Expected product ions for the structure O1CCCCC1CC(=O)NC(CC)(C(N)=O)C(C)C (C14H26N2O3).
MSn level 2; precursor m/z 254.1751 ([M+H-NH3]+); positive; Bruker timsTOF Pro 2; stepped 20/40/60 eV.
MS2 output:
{"data": {"67.0548": [2, "C5H7+"], "70.0654": [3, "C4H8N+"], "71.0740": [2, "C4H9N+"], "83.0842": [2, "C6H11+"], "85.0645": [24, "C5H9O+"], "100.1123": [100, "C6H14N+"], "226.1808": [23, "C13H24NO2+"]}}
